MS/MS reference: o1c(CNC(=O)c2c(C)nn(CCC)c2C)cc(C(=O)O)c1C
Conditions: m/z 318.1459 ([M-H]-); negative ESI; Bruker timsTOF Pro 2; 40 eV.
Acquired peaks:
ions = [(81.0219, 6), (94.0311, 9, "C5H4NO-"), (108.0445, 5, "C6H6NO-"), (109.0536, 22, "C6H7NO-"), (110.0617, 100, "C6H8NO-"), (136.0408, 28, "C7H6NO2-"), (137.1065, 7), (162.0445, 2), (163.0859, 2), (172.0862, 6), (176.0818, 3, "C9H10N3O-"), (187.1102, 7), (213.0880, 2), (213.0923, 3), (218.1298, 16, "C12H16N3O-"), (274.1553, 2, "C15H20N3O2-")]
